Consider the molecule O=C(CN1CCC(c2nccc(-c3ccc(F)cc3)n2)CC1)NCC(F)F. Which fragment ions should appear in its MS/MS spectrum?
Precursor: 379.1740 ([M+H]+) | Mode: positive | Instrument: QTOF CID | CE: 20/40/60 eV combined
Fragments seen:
S over 30%: 227.0981 [C14H12FN2+],270.1403 [C16H17FN3+],379.1743 [C19H22F3N4O+]
M 5 to 30%: 212.0747 [C13H9FN2+],213.0820 [C13H10FN2+],241.1135 [C15H14FN2+]
W up to 5%: 96.0812 [C6H10N+],226.0882
CCS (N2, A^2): 192.0
